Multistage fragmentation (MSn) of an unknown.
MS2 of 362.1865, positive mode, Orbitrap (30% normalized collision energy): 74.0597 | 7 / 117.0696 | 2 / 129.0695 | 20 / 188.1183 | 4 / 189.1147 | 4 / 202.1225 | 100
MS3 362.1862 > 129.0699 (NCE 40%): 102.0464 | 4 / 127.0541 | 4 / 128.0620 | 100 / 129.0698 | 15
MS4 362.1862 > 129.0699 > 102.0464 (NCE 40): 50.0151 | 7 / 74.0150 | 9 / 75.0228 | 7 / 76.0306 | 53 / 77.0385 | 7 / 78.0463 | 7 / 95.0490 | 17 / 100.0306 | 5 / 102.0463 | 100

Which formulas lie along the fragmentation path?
C22H24N3O2+ -(C12H15N3O2)-> C10H9+ -(C2H3)-> C8H6+
- Ion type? [M+H]+
- From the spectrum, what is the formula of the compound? C22H23N3O2
- Structural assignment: Cc1ccccc1-c1noc(CN2CCOC3(CCc4ccccc43)C2)n1
